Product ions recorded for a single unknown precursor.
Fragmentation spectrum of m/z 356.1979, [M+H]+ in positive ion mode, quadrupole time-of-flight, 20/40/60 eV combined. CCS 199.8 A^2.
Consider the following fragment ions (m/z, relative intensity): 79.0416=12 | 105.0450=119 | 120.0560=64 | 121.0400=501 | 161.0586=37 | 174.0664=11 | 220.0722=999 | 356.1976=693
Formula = C20H25N3O3
Name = 1,7,7-trimethylbicyclo[2.2.1]heptan-2-yl 3-[3-(pyridin-3-yl)-1,2,4-oxadiazol-5-yl]propanoate
Smiles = CC1(C)C2CCC1(C)C(OC(=O)CCc1nc(-c3cccnc3)no1)C2
